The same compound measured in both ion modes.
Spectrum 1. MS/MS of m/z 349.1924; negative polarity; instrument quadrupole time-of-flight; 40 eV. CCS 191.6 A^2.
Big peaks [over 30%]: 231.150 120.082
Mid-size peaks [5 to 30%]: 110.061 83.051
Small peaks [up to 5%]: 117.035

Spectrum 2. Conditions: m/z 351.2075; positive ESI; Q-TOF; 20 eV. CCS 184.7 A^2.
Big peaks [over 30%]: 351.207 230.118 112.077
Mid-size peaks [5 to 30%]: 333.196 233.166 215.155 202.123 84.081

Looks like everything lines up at 350.1997 from 349.1924 as [M-H]-; 350.2002 from 351.2075 as [M+H]+ neutral.
1. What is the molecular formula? C22H26N2O2
2. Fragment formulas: from the [M-H]- precursor, 231.150 C14H19N2O-, 120.082 C8H10N-, 110.061 C6H8NO-, 83.051 C5H7O-
3. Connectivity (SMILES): Cc1ccc(C)c(NC(=O)C2CCCN(C(=O)Cc3ccccc3)C2)c1
4. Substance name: N-(2,5-dimethylphenyl)-1-(2-phenylacetyl)piperidine-3-carboxamide
